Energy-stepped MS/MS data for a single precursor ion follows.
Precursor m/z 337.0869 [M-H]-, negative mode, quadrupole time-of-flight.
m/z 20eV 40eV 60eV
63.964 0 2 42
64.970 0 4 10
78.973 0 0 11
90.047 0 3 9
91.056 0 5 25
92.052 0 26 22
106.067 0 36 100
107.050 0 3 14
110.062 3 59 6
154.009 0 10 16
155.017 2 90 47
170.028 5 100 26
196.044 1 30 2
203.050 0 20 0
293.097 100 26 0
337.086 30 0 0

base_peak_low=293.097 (C14H17N2O3S-); base_peak_high=106.067 (C7H8N-)
fragments	293.097 C14H17N2O3S-, 196.044 C9H10NO2S-, 170.028 C7H8NO2S-, 155.017 C7H7O2S-, 154.009 C7H6O2S-, 110.062 C6H8NO-, 107.050 C7H7O-, 106.067 C7H8N-
formula	C15H18N2O5S
smiles	Cc1cc(S(=O)(=O)N2CC(N3CCCC3=O)C2)ccc1C(=O)O
name	2-methyl-4-{[3-(2-oxopyrrolidin-1-yl)azetidin-1-yl]sulfonyl}benzoic acid
